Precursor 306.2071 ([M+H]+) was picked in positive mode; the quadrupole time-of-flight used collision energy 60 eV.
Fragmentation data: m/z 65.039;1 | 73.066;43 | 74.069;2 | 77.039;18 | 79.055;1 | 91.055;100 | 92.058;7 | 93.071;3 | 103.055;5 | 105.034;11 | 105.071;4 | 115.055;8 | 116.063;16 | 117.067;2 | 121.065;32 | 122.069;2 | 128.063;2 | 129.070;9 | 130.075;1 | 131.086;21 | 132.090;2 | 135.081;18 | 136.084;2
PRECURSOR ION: C18H28NO3+
FORMULA: C18H27NO3
GROUPS: ester; methoxy; secondary amine; benzene ring
SMILES: COC(=O)C(C)(C)C(NC(C)C1CCOC1)c1ccccc1
